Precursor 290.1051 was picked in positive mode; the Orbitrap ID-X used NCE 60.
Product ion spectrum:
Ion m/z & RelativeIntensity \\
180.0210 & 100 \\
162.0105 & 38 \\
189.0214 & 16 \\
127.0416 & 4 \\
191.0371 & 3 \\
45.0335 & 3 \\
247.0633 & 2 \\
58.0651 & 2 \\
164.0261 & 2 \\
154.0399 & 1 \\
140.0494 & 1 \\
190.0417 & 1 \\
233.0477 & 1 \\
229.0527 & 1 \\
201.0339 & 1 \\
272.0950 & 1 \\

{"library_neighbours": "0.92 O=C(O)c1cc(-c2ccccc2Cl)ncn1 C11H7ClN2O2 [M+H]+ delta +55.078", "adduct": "[M+H]+", "candidate_formulas": "C14H16N3O2P (-0.7 ppm), C10H21F2NO2S2 (-1.2 ppm), C15H16ClN3O (-1.3 ppm), C7H18Cl2FN7 (-2.3 ppm), C10H13F2N5O3 (-2.8 ppm); 14 CHNOPSFCl formulas within 5 ppm", "formula": "C15H16ClN3O", "fragments": "191.0371 C10H8ClN2+; 189.0214 C10H6ClN2+; 162.0105 C9H5ClN+; 127.0416 C9H5N+", "smiles": "CN1CCN(C(=O)c2cc(Cl)c3ccccc3n2)CC1"}
